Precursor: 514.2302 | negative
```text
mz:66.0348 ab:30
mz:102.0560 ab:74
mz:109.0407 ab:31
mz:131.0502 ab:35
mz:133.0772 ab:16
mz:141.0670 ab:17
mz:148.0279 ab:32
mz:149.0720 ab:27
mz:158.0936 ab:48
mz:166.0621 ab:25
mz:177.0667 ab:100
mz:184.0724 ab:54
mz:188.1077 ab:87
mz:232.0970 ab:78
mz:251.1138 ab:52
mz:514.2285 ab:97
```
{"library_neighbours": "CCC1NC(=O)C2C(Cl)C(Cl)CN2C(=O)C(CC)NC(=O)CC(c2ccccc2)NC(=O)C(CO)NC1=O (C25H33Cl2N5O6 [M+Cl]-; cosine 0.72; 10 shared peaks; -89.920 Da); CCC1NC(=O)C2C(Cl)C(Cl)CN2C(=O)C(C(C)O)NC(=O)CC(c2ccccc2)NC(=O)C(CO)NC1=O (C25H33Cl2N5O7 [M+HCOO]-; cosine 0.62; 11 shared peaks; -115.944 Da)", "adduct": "[M-H]-", "neutral_mass": "515.2380", "candidate_formulas": "C25H33N5O7 (-1.0 ppm), C22H39F2NO8S (+2.0 ppm), C21H35ClFN9OS (+3.3 ppm), C25H38FNO7S (+4.2 ppm); 122 CHNOPSFCl formulas within 5 ppm", "formula": "C25H33N5O7", "fragments": "232.0970 C13H14NO3-; 188.1077 C12H14NO-; 177.0667 C9H9N2O2-", "smiles": "CCC(NC(=O)CC(NC(=O)C(CO)NC(=O)C(CC)NC(=O)c1ccc[nH]1)c1ccccc1)C(=O)O", "name": "Asterinin D", "reported_from": "Aster tataricus", "instrument": "Orbitrap ID-X", "collision_energy": "merged NCE 20/45/60"}
